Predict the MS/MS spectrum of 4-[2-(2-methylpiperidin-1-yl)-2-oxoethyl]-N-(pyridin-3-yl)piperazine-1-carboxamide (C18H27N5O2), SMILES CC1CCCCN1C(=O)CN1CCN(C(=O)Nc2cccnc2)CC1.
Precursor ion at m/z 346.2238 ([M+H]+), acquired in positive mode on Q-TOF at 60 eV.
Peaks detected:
Large, >30%: 99.0923; 121.0400. Medium, 5-30%: 70.0653; 78.0342; 84.0683. Small, <5%: 94.0287; 97.0762.
Ion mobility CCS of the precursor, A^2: 189.3
